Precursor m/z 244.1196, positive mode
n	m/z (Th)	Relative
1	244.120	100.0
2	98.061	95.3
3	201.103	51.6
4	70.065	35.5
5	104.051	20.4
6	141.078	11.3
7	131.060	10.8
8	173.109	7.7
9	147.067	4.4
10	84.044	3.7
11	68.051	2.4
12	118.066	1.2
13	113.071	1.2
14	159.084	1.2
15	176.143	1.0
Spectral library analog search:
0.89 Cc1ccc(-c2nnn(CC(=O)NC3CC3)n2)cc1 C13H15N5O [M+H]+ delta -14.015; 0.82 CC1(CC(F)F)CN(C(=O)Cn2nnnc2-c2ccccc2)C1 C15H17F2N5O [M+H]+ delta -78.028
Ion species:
[M+H]+
Which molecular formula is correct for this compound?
C12H13N5O
How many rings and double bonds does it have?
9
Annotation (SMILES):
O=C(Cn1nnc(-c2ccccc2)n1)NC1CC1
Structure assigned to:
N-cyclopropyl-2-(5-phenyl-2H-1,2,3,4-tetrazol-2-yl)acetamide
Which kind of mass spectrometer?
Bruker timsTOF Pro 2
Which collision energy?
20 eV
Collision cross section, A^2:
157.7
